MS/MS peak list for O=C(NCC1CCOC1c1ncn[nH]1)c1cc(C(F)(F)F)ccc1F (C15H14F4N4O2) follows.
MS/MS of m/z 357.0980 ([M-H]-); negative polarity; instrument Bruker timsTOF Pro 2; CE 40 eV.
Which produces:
211.088 55
193.074 12 C8H9N4O2-
185.036 28
163.016 98 C7H3F4-
143.009 100
119.031 5
110.006 5
CCS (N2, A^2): 182.5
